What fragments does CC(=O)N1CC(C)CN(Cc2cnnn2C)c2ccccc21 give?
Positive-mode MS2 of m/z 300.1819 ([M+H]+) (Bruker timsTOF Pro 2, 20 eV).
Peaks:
# big peaks (>30%)
175.123 [C11H15N2+] 187.123 [C12H15N2+] 199.123 [C13H15N2+] 204.126 [C10H14N5+] 217.134 [C13H17N2O+] 229.158 230.166 241.134 300.183 [C16H22N5O+]
# mid-size peaks (5-30%)
96.056 [C4H6N3+] 161.108 [C10H13N2+] 173.107 [C11H13N2+] 174.112 188.121 213.138 215.142 228.150 [C14H18N3+] 229.135 258.172 [C14H20N5+] 272.177
